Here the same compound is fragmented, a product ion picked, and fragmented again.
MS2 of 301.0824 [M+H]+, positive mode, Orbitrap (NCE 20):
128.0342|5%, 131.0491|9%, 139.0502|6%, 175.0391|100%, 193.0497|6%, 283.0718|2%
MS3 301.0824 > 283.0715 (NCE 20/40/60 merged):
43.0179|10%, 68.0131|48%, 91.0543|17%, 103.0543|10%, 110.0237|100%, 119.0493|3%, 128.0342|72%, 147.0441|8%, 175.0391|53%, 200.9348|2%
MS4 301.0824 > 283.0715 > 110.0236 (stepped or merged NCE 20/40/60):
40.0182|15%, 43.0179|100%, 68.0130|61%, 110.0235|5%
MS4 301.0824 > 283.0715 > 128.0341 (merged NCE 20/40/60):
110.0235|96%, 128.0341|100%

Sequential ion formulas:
C15H13N2O5+ -(H2O)-> C15H11N2O4+ -(C10H7NO2)-> C5H4NO2+
Molecular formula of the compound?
C15H12N2O5
SMILES:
Cc1ocnc1C(=O)NCc1c(C(=O)O)oc2ccccc12
